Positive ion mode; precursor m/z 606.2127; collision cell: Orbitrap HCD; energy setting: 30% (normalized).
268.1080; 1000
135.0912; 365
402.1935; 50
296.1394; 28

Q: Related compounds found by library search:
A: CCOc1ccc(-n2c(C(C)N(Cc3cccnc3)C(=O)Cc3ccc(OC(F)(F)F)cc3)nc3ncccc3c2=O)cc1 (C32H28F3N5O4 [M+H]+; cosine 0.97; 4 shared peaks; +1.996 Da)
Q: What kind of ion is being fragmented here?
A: [M+H]+
Q: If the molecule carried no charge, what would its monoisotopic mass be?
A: 605.2050
Q: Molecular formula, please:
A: C32H27F4N5O3
Q: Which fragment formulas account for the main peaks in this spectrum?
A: 268.1080 C15H14N3O2+, 135.0912 C8H11N2+
Q: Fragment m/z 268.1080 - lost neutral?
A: C17H14F4N2O
Q: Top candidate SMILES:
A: CCOc1ccc(-n2c(C(C)N(Cc3cccnc3)C(=O)Cc3ccc(F)c(C(F)(F)F)c3)nc3ncccc3c2=O)cc1
